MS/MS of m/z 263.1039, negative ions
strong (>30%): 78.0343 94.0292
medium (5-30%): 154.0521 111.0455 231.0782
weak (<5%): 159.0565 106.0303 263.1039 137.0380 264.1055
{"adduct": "[M-H]-", "formula": "C13H16N2O4", "precursor_ion": "C13H15N2O4-", "fragments": "154.0521 C7H8NO3-; 94.0292 C5H4NO-; 78.0343 C5H4N-", "groups": "carboxylic acid, amide, methoxy, pyridine", "smiles": "COc1ncccc1C(=O)NC1CCC(C(=O)O)C1", "instrument": "Bruker timsTOF Pro 2", "collision_energy": "40 eV", "ccs": "162.3"}
